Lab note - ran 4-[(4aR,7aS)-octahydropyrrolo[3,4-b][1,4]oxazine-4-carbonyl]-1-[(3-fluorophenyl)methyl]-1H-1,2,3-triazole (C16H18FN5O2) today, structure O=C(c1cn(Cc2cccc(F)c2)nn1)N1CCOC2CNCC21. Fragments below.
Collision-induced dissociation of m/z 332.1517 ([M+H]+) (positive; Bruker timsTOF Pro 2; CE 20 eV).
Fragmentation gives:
mz,intensity,formula
109.046,172,C7H6F+
129.103,137,C6H13N2O+
151.088,100,
176.051,273,
178.067,427,
179.077,127,
195.101,103,
332.152,999,C16H19FN5O2+
